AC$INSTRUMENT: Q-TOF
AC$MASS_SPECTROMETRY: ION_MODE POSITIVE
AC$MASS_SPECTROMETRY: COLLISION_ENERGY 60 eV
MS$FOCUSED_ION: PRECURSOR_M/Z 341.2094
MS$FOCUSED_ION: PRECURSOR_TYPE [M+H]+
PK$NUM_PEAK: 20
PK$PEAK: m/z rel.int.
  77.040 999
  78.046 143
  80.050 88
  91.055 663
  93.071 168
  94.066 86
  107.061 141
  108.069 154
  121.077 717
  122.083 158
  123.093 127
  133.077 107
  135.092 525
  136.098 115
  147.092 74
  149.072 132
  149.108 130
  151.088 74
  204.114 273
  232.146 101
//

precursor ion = C18H25N6O+
fragments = 204.114 C11H14N3O+, 135.092 C8H11N2+, 121.077 C7H9N2+, 108.069 C6H8N2+, 107.061 C6H7N2+
formula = C18H24N6O
smiles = CCc1nnc(C)cc1C(=O)N1CCCC1Cn1cc(C2CC2)nn1
